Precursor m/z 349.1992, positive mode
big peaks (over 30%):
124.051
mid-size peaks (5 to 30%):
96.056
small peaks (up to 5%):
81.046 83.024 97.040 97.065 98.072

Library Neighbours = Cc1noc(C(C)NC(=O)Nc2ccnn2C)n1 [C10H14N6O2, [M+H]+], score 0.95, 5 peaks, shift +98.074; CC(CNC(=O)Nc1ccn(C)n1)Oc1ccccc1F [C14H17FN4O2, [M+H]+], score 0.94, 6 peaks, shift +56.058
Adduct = [M+H]+
Neutral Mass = 348.1910
Formula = C16H24N6O3
Groups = urea, pyrazole
Smiles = CC(C)c1noc(C(NC(=O)Nc2ccnn2C)C2CCOCC2)n1
Name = 3-(1-methyl-1H-pyrazol-5-yl)-1-[(oxan-4-yl)[3-(propan-2-yl)-1,2,4-oxadiazol-5-yl]methyl]urea
Instrument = Bruker timsTOF Pro 2
Collision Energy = 60 eV
Ccs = 188.8
